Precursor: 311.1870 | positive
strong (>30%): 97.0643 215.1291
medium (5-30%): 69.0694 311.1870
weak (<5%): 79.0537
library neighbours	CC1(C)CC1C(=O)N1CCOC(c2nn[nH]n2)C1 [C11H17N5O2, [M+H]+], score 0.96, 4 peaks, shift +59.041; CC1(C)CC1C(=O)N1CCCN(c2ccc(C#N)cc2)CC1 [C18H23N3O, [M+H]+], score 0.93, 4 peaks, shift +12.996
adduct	[M+H]+
formula	C18H22N4O
fragments	215.1291 C12H15N4+; 97.0643 C6H9O+; 69.0694 C5H9+
smiles	C(#N)c1ccc(N2CC3CN(C(=O)C4CC4(C)C)CC3C2)nc1
instrument	Orbitrap ID-X
collision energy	30% (normalized)
